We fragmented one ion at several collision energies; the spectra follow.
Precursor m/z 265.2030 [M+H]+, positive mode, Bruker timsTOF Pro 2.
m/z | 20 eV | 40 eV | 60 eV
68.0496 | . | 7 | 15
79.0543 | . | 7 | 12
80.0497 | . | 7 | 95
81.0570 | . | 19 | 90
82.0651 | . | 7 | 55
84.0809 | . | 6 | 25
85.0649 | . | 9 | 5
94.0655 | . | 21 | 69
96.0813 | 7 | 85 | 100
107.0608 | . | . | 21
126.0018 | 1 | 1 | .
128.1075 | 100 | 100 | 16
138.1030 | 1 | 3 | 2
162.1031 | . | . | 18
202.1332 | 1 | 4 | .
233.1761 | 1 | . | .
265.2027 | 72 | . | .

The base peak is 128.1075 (C7H14NO+) when the collision energy is low and 96.0813 (C6H10N+) when it is high.
- What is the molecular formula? C14H24N4O
- Resolved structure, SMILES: COC1CC(CN(C)c2nc(C)cc(C)n2)N(C)C1
- Name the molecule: N-{[(2S,4S)-4-methoxy-1-methylpyrrolidin-2-yl]methyl}-N,4,6-trimethylpyrimidin-2-amine
